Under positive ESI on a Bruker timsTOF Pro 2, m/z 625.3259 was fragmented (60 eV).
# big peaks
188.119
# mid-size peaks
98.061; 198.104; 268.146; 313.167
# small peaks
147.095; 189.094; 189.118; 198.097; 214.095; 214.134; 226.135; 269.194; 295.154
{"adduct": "[2M+H]+", "formula": "C17H20N4O2", "smiles": "Cc1ccc(-n2nc(NC(=O)C3CCCC(=O)N3)cc2C)cc1"}
